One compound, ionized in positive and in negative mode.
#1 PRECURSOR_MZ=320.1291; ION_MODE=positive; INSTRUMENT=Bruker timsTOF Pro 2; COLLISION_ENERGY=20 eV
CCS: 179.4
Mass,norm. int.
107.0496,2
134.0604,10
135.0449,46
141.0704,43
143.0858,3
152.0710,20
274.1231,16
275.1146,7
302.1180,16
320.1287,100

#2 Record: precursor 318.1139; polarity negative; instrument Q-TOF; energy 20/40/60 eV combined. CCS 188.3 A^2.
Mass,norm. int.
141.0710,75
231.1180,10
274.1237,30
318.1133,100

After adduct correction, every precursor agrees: 319.1218 from 320.1291 as [M+H]+; 319.1212 from 318.1139 as [M-H]-.
formula	C20H17NO3
fragments	from the [M+H]+ precursor, 302.1180 C20H16NO2+, 274.1231 C19H16NO+, 152.0710 C8H10NO2+, 141.0704 C11H9+, 135.0449 C8H7O2+
name	4-{[2-(naphthalen-1-yl)acetamido]methyl}benzoic acid
smiles	O=C(Cc1cccc2ccccc12)NCc1ccc(C(=O)O)cc1
